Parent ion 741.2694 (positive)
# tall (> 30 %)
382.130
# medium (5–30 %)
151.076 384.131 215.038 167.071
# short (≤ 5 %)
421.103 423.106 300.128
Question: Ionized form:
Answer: [2M+Na]+
Question: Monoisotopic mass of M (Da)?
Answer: 359.1403
Question: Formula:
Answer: C16H25NO6S
Question: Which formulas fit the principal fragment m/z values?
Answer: 382.130 C16H25NNaO6S+, 215.038 C9H11O4S+, 151.076 C9H11O2+
Question: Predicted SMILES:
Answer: CCCC(C)(NS(=O)(=O)c1cc(OC)c(OC)cc1C)C(=O)OC
Question: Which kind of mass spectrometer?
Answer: Bruker timsTOF Pro 2
Question: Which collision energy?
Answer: 60 eV
Question: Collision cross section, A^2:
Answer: 271.2
